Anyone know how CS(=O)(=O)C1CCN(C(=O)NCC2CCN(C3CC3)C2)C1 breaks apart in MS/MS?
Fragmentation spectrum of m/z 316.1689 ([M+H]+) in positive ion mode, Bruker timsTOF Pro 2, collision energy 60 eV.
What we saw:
above 30% of base peak:
167.1188 [C9H15N2O+], 125.0717 [C6H9N2O+], 122.0973 [C8H12N+], 82.0657 [C5H8N+]
5-30%:
124.1129 [C8H14N+], 96.0450 [C5H6NO+], 81.0010 [CH5O2S+], 80.0500 [C5H6N+], 78.9852 [CH3O2S+], 68.0505 [C4H6N+]
below 5%:
165.1028 [C9H13N2O+], 139.0873 [C7H11N2O+], 133.0327 [C5H9O2S+], 127.0871 [C6H11N2O+], 109.0895 [C7H11N+], 96.0823 [C6H10N+], 94.0647 [C6H8N+], 84.0802 [C5H10N+], 70.0652 [C4H8N+], 69.0581 [C4H7N+]
CCS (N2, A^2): 166.5
